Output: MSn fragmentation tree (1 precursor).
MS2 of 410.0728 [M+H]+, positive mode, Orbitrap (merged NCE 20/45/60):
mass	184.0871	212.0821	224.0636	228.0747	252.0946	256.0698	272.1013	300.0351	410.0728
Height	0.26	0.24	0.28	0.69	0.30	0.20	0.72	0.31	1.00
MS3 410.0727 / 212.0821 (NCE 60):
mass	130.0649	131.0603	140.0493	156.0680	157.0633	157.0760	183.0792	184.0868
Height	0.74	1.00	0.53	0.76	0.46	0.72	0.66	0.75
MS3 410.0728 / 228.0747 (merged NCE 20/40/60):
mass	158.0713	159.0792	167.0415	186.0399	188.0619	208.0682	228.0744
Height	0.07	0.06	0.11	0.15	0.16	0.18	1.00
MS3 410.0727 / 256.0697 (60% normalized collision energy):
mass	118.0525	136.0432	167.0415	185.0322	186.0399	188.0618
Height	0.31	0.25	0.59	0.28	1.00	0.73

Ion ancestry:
C14H16F3N3O6P+, minus C2H6F3O5P gives C12H10N3O+
Write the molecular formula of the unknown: C14H15F3N3O6P
Top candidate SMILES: O=c1[nH]c2cc(C(F)(F)F)c(N3CCOCC3)cc2n(CP(=O)(O)O)c1=O
So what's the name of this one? Fanapanel
